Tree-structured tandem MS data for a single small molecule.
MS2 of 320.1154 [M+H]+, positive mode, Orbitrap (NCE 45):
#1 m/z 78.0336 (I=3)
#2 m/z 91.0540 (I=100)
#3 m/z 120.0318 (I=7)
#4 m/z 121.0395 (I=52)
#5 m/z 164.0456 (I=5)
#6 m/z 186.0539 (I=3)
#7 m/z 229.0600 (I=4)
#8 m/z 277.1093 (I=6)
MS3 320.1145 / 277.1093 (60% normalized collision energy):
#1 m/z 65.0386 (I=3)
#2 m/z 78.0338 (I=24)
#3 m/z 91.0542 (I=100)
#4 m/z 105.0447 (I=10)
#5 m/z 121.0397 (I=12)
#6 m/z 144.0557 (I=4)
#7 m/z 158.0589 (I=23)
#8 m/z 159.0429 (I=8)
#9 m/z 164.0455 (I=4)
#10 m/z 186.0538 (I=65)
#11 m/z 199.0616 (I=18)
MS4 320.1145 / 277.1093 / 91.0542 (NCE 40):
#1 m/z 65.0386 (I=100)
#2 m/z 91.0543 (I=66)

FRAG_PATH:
C17H14N5O2+, minus CHNO gives C16H13N4O+, minus C9H6N4O gives C7H7+
Question: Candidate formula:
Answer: C17H13N5O2
Question: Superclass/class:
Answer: Organooxygen compounds / Ethers
Question: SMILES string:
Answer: O=c1nc(Oc2cnn(Cc3ccccc3)c2)[nH]c2cnccc12
